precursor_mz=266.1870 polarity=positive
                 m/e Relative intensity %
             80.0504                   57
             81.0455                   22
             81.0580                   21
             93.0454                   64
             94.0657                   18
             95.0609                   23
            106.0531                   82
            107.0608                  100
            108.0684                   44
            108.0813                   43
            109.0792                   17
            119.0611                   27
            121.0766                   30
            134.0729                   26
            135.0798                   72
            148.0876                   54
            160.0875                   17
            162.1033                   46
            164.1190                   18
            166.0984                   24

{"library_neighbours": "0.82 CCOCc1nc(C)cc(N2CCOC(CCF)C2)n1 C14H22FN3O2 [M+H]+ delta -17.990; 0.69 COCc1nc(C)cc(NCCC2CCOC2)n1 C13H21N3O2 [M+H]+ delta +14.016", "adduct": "[M+H]+", "candidate_formulas": "C11H24FN3O3 (-1.7 ppm), C14H23N3O2 (+2.6 ppm), C9H24ClN7 (+5.9 ppm); 7 CHNOPSFCl formulas within 10 ppm", "formula": "C14H23N3O2", "fragments": "148.0876 C8H10N3+; 107.0608 C6H7N2+; 106.0531 C6H6N2+; 93.0454 C5H5N2+; 80.0504 C5H6N+", "name": "N-ethyl-2-(methoxymethyl)-6-methyl-N-[(oxolan-2-yl)methyl]pyrimidin-4-amine", "smiles": "CCN(CC1CCCO1)c1cc(C)nc(COC)n1", "instrument": "Bruker timsTOF Pro 2", "collision_energy": "60 eV", "ccs": "165.3"}
